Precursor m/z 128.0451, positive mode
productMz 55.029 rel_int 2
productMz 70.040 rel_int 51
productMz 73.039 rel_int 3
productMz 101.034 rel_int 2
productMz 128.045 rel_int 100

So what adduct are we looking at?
[M+H]+
Molecular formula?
C4H5N3O2
Interpreted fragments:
70.040 C2H4N3+
Best-matching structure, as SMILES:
O=C(O)Cn1cncn1
Name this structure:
Azole-TP 1,2,4 triazole acetic acid
Which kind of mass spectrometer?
Orbitrap ID-X
CE:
20% (normalized)
